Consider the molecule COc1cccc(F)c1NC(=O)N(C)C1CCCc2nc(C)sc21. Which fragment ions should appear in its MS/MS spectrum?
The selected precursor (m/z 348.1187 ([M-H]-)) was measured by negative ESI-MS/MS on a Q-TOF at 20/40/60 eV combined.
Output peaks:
70.996: 5 / 112.023: 2 / 125.029: 7 / 140.052: 8 / 152.016: 18 / 162.046: 6 / 177.067: 19 / 181.081: 9 / 259.074: 2 / 271.088: 9 / 328.113: 18 / 348.119: 100
CCS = 184.3
